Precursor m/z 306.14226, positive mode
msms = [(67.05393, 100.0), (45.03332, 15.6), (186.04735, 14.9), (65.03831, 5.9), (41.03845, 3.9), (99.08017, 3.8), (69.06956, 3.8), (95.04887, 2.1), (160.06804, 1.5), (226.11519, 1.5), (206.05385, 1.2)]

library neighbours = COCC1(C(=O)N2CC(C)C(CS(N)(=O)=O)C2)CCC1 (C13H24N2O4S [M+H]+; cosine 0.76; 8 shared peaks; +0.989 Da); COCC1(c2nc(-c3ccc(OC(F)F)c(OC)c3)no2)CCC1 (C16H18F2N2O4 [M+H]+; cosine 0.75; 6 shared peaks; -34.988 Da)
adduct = [M+H]+
formula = C13H18F3N3O2
smiles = COCC1(C(=O)Nc2c(C)c(C(F)(F)F)nn2C)CCC1
instrument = Orbitrap ID-X
collision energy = NCE 60
